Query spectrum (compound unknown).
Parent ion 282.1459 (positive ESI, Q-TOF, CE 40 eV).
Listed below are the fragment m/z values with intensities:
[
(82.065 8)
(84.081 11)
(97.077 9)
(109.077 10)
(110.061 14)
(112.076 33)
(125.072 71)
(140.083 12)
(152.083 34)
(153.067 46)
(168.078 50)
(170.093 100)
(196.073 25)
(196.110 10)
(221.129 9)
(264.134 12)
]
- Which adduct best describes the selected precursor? [M+H]+
- Top-ranked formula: C13H19N3O4
- Best-matching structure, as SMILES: CC1OCCC1C(=O)N1CCC(c2n[nH]c(=O)o2)CC1
